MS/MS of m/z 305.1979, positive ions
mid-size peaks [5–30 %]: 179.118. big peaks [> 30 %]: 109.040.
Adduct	[M+H]+
Neutral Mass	304.1899
Candidate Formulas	C13H25FN4O3 (-1.5 ppm), C16H24N4O2 (+2.3 ppm), C14H29N2O3P (-3.1 ppm), C13H28N4O2S (-8.8 ppm); 12 CHNOPSFCl formulas within 10 ppm
Formula	C16H24N4O2
Smiles	N(C)(Cc1cc(C)on1)C(=O)c1cc(C)n(C(CC)CC)n1
Name	N,5-dimethyl-N-[(5-methyl-1,2-oxazol-3-yl)methyl]-1-(pentan-3-yl)-1H-pyrazole-3-carboxamide
Instrument	Bruker timsTOF Pro 2
Collision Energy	40 eV
Ccs	172.2
